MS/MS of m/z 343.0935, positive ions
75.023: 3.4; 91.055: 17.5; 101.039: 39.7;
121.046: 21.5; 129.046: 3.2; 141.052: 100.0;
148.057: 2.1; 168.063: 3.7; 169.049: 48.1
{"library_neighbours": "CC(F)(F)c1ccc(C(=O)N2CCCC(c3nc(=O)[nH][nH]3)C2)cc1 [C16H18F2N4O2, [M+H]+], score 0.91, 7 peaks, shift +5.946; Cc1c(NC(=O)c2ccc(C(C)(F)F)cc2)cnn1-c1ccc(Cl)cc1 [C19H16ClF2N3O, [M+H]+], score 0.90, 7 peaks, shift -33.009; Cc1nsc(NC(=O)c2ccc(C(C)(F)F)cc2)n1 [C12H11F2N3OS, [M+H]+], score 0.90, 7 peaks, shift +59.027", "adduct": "[M+H]+", "neutral_mass": "342.0850", "formula": "C15H16F2N2O3S", "smiles": "CC(F)(F)c1ccc(-c2nc(C3(S(C)(=O)=O)CCC3)no2)cc1", "instrument": "Bruker timsTOF Pro 2", "collision_energy": "60 eV"}
